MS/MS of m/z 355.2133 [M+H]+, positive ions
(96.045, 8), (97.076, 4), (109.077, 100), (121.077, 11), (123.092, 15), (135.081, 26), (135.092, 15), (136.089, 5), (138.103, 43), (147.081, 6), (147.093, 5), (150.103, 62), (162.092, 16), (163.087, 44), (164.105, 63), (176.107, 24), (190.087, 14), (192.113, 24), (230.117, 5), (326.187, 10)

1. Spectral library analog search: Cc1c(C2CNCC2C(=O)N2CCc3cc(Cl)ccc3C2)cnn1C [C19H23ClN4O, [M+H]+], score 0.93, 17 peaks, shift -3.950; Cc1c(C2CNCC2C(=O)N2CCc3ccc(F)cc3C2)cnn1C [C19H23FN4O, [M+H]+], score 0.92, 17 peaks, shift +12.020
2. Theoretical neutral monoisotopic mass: 354.2056
3. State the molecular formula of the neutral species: C20H26N4O2
4. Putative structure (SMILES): COc1ccc2c(c1)CN(C(=O)C1CNCC1c1cnn(C)c1C)CC2
5. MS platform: Bruker timsTOF Pro 2
6. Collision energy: 40 eV
7. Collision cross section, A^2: 186.5
